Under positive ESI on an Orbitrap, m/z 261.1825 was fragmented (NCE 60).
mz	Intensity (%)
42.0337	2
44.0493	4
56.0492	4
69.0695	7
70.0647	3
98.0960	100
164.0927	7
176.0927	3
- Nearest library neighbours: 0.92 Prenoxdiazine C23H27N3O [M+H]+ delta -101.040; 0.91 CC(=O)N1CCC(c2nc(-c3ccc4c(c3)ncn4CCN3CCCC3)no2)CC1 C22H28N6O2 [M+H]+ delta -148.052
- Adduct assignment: [M+H]+
- Which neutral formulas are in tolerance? C15H23F3 (+0.1 ppm), C13H20N6 (+1.1 ppm), C10H21FN6O (-3.3 ppm)
- Neutral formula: C13H20N6
- Inferred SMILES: CN(CC1CCNCC1)c1ncnc2c1cnn2C
